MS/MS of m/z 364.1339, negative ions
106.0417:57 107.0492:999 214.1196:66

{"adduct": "[M+HCOO]-", "formula": "C16H21N3O2S", "precursor_ion": "C17H22N3O4S-", "smiles": "N(C(=O)NCCOc1ccccc1C)C(C)c1csc(C)n1", "name": "3-[1-(2-methyl-1,3-thiazol-4-yl)ethyl]-1-[2-(2-methylphenoxy)ethyl]urea", "instrument": "Bruker timsTOF Pro 2", "collision_energy": "stepped 20/40/60 eV", "ccs": "196.8"}
